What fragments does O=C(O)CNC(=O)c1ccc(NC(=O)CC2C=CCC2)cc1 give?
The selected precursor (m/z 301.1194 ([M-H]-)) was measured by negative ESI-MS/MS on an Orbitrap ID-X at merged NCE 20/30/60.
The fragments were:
- ABUNDANT [>30%]: 92.050 [C6H6N-] 200.108 [C13H14NO-] 257.129 [C15H17N2O2-] 301.119 [C16H17N2O4-]
- LESS ABUNDANT [5-30%]: 107.050 [C7H7O-] 149.072 [C8H9N2O-]
- LOW ABUNDANCE [<5%]: 125.061 147.056 [C8H7N2O-] 230.118 [C14H16NO2-] 255.114 [C15H15N2O2-]
